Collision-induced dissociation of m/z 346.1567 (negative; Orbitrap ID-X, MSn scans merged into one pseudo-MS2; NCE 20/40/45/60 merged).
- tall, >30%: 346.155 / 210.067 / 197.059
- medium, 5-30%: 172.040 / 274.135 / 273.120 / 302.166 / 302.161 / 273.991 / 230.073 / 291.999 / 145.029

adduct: [M-H]-
candidate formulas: C18H22FN3O3 (-1.6 ppm), C20H26ClNO2 (-3.5 ppm), C11H28ClFN5O2P (-3.9 ppm), C12H28Cl2FN5O (-4.4 ppm); 26 CHNOPSFCl formulas within 5 ppm
formula: C18H22FN3O3
fragments: 302.166 C17H21FN3O-, 210.067 C12H8N3O-, 197.059 C11H7N3O-
smiles: CCn1cc(C(=O)O)c(=O)c2c(N)c(F)c(NC3CCCCC3)cc21
